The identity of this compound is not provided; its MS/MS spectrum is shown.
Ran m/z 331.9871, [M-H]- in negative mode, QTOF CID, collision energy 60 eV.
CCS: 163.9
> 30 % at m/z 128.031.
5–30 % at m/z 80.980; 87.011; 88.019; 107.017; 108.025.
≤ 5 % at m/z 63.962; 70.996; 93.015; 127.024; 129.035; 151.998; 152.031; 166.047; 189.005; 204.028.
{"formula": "C12H9F2NO4S2", "rdbe": "8", "groups": "carboxylic acid; aniline nitrogen; sulfonamide; benzene ring; thiophene; aryl fluoride", "smiles": "Cc1cc(S(=O)(=O)Nc2c(F)cccc2F)sc1C(=O)O", "name": "5-[(2,6-difluorophenyl)sulfamoyl]-3-methylthiophene-2-carboxylic acid"}
